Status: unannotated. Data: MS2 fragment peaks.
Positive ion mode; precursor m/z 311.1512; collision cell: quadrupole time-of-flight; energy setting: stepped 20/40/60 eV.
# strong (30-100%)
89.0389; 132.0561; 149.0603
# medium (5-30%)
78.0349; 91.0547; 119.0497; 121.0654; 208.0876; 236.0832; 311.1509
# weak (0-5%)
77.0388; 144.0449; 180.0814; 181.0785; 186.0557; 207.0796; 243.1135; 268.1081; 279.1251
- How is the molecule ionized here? [M+H]+
- Based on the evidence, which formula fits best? C17H18N4O2
- Proposed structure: c1(CN(C)C(=O)c2cccc(COC)c2)nnc2ccccn12
